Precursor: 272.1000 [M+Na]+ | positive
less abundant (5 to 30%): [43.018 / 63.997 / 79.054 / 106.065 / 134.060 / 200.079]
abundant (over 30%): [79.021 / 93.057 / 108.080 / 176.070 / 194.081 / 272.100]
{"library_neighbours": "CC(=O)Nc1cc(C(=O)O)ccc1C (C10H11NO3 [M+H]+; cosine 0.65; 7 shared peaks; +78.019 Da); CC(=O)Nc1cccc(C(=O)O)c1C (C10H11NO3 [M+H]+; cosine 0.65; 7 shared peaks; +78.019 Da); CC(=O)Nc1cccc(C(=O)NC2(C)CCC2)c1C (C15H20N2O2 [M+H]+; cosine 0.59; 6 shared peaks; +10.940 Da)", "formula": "C12H15N3O3", "precursor_ion": "C12H15N3NaO3+", "fragments": "200.079 C9H11N3NaO+, 43.018 C2H3O+", "groups": "carboxylic acid, pyridine, pyrazole", "smiles": "Cc1cc(=O)n(CCC(=O)O)c2nn(C)c(C)c12", "instrument": "Orbitrap ID-X", "collision_energy": "stepped or merged NCE 20/30/60"}
